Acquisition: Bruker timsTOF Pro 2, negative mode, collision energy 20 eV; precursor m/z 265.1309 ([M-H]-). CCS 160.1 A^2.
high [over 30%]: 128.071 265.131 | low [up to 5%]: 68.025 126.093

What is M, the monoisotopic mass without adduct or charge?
266.1379
Possible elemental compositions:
C12H18N4O3 (+1.1 ppm), C9H19FN4O4 (-3.2 ppm), C11H23ClN2O3 (-5.8 ppm), C12H21ClF2N2 (+7.7 ppm), C10H15FN8 (-8.2 ppm); 11 CHNOPSFCl formulas within 10 ppm
Composition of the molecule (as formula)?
C12H18N4O3
Fragmentation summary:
128.071 C6H10NO2-; 126.093 C7H12NO-; 68.025 C2H2N3-
Elucidated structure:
O=C(O)C1CCCCN1C(=O)CCCn1cncn1
